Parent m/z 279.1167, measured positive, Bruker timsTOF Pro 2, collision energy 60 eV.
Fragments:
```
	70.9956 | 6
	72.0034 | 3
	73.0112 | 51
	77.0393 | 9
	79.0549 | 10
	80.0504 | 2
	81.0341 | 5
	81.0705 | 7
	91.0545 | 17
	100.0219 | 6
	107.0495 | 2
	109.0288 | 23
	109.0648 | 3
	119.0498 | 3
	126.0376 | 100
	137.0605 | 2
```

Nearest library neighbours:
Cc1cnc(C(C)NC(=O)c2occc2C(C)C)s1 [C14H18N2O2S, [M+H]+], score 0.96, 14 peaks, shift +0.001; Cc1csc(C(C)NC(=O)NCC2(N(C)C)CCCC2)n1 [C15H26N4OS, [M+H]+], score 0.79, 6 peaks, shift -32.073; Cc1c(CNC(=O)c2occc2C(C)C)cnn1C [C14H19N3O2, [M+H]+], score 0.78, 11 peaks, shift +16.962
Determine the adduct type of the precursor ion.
[M+H]+
So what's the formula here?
C14H18N2O2S
Chemical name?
N-[1-(4-methyl-1,3-thiazol-2-yl)ethyl]-3-(propan-2-yl)furan-2-carboxamide
2D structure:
Cc1csc(C(C)NC(=O)c2occc2C(C)C)n1
